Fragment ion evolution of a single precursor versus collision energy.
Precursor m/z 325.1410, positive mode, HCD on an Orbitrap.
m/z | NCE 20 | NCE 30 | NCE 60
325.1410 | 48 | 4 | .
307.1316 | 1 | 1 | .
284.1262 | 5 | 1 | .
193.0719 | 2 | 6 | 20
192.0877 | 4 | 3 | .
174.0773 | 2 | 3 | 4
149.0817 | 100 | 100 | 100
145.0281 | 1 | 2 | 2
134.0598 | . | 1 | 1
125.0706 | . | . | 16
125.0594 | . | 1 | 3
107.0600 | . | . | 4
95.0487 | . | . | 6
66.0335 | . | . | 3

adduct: [M+H]+
formula: C16H16N6O2
smiles: COc1cccc(C=NNC(=O)c2nc3nc(C)cc(C)n3n2)c1
